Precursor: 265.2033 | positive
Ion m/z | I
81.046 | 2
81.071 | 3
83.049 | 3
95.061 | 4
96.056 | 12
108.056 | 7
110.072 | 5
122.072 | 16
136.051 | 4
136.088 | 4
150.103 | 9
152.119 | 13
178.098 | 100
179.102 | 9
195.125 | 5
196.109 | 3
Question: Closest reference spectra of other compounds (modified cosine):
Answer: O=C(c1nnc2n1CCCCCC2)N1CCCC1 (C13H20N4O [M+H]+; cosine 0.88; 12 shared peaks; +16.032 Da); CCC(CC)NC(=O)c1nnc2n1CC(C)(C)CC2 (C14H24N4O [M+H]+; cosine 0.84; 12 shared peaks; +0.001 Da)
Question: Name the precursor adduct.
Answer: [M+H]+
Question: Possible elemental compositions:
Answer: C12H29N2O2P (-2.4 ppm), C14H24N4O (+3.8 ppm), C13H28O5 (+8.9 ppm), C11H28N4OS (-8.9 ppm), C7H21FN10 (+9.7 ppm); 7 CHNOPSFCl formulas within 10 ppm
Question: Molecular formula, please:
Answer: C14H24N4O
Question: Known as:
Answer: N-(pentan-3-yl)-5H,6H,7H,8H,9H,10H-[1,2,4]triazolo[4,3-a]azocine-3-carboxamide
Question: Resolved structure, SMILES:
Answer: CCC(CC)NC(=O)c1nnc2n1CCCCCC2
Question: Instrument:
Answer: Bruker timsTOF Pro 2
Question: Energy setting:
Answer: 40 eV
Question: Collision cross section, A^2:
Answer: 166.9
